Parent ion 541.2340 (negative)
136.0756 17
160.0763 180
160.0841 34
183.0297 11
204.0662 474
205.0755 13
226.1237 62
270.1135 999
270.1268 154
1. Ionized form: [2M-H]-
2. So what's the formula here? C16H17NO3
3. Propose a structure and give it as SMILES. C(=O)(NCc1cccc(C(=O)O)c1)C1CC2C=CC1C2
4. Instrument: Bruker timsTOF Pro 2
5. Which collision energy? 20/40/60 eV combined
6. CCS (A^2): 232.9
